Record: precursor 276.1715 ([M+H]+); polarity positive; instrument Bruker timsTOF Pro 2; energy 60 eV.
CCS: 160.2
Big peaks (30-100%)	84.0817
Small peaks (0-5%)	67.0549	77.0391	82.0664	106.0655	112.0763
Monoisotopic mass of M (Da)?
275.1634
Proposed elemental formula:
C15H21N3O2
Molecular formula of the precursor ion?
C15H22N3O2+
Annotate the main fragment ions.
84.0817 C5H10N+
Which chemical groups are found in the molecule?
amide, aniline nitrogen, benzene ring, piperidine
Translate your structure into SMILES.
c1ccc(NC2CCCN(C(=O)CNC(C)=O)C2)cc1
